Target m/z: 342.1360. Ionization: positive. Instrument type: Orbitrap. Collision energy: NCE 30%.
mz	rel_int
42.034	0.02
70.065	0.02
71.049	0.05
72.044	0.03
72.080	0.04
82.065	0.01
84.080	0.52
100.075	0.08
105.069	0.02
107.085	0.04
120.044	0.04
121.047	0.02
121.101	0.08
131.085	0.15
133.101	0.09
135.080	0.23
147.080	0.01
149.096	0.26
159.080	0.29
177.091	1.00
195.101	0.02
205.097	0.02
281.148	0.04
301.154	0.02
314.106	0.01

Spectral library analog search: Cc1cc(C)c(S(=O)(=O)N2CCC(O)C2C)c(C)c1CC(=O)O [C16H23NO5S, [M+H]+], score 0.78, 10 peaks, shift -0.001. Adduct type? [M+H]+. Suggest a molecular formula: C16H23NO5S. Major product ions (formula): 177.091 C11H13O2+, 159.080 C11H11O+, 149.096 C10H13O+, 135.080 C9H11O+, 133.101 C10H13+, 131.085 C10H11+, 121.101 C9H13+, 84.080 C5H10N+. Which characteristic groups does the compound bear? carboxylic acid, sulfonamide, benzene ring. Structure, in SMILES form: Cc1cc(C)c(S(=O)(=O)N(C)C2CCOC2)c(C)c1CC(=O)O. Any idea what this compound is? 2-{2,4,6-trimethyl-3-[methyl(oxolan-3-yl)sulfamoyl]phenyl}acetic acid.
